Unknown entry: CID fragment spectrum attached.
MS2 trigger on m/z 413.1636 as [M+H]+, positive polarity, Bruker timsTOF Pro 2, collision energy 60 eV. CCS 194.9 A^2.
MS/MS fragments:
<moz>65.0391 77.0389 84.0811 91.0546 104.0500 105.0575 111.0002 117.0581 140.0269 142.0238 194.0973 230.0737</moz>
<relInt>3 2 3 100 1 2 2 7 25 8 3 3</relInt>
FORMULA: C23H25ClN2O3
GROUPS: amide, lactam, benzene ring, piperidine, aryl chloride
SMILES: O=C(C1CC(=O)N(c2cccc(Cl)c2)C1)N1CCC(OCc2ccccc2)CC1
